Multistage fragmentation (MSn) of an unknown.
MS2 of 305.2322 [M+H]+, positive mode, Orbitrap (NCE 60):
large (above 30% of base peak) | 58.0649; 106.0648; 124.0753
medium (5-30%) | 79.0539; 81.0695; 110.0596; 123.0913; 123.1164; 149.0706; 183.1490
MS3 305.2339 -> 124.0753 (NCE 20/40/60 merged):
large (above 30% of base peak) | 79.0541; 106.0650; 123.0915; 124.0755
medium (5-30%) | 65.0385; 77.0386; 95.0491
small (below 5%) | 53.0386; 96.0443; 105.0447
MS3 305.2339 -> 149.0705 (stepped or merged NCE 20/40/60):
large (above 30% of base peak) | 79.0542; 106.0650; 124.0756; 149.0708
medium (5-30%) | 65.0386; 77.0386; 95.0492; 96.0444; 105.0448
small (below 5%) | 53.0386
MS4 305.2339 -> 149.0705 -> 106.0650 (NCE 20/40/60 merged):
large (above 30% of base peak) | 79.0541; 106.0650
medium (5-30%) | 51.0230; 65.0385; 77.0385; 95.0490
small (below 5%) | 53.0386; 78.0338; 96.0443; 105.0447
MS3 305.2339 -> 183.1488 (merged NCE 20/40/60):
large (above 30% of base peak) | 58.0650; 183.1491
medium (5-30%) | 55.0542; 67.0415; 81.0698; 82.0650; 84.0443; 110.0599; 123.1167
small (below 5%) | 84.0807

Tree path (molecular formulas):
C17H29N4O+ -(C10H19N3)-> C7H10NO+
C17H29N4O+ -(C9H20N2)-> C8H9N2O+ -(CHNO)-> C7H8N+
C17H29N4O+ -(C7H10N2)-> C10H19N2O+
- Which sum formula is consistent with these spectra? C17H28N4O
- Compound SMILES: Cc1cccnc1CNC(=O)NC1CC(C)(C)NC(C)(C)C1
